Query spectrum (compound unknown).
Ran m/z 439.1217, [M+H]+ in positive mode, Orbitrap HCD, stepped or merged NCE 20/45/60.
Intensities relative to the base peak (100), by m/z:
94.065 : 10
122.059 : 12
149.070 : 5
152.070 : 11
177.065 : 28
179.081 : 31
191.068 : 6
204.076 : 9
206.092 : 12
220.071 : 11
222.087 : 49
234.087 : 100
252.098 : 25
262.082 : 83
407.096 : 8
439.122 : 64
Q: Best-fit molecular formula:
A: C19H17F3N4O5
Q: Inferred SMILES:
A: C(=O)(Cn1c(=O)c2c(OC)c(C)cnc2n(C)c1=O)Nc1ccc(OC(F)(F)F)cc1
